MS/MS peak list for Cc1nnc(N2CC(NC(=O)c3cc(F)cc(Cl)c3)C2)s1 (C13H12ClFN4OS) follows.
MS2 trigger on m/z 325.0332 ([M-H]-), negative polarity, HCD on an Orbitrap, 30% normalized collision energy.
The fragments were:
**TALL, 30-100%** 57.9751 114.0125 128.9907 [C6H3ClF-] 167.0389 198.0119 325.0324 [C13H11ClFN4OS-]
**MEDIUM, 5-30%** 41.9980 [CNO-] 99.0016 140.0282 171.0011 171.9964 195.0337
**SHORT, 0-5%** 94.0406 172.9803 188.9574 229.9839
